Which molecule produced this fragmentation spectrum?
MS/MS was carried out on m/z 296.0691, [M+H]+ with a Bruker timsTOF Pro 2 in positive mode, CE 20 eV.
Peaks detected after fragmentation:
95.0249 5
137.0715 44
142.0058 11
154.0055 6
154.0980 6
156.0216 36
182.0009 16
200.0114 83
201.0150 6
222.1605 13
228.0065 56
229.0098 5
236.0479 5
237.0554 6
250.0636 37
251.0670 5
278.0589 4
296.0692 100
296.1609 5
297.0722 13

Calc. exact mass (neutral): 295.0611. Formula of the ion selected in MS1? C14H15ClNO4+. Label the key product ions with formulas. 250.0636 C13H13ClNO2+, 228.0065 C9H7ClNO4+, 200.0114 C8H7ClNO3+. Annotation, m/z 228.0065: C9H7ClNO4+. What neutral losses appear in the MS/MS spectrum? CH2O2 (formic acid (or H2O + CO)) to 250.0636. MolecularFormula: C14H14ClNO4. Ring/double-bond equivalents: 8. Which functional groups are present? carboxylic acid, amide, benzene ring, aryl chloride. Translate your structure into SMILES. O=C(O)COc1ccc(NC(=O)C2CC=CC2)cc1Cl. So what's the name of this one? 2-[2-chloro-4-(cyclopent-3-ene-1-amido)phenoxy]acetic acid.
